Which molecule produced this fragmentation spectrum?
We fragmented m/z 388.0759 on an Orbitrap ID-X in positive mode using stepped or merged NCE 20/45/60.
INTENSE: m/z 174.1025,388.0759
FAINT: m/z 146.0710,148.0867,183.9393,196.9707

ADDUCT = [M+H]+
PRECURSOR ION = C17H19BrN5O+
FORMULA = C17H18BrN5O
RDBE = 11
GROUPS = amide; aniline nitrogen; pyridine; aryl bromide
SMILES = CN(C(=O)c1cncc(Br)c1)C1CN(c2cc3c(nn2)CCC3)C1
